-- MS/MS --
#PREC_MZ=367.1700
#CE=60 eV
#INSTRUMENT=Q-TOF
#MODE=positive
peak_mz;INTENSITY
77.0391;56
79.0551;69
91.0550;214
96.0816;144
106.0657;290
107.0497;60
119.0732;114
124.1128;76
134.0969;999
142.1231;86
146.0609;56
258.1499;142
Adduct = [M+H]+
Formula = C18H26N2O4S
Smiles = CCNS(=O)(=O)c1ccc(CC(=O)N2CCC3(CCCOC3)C2)cc1
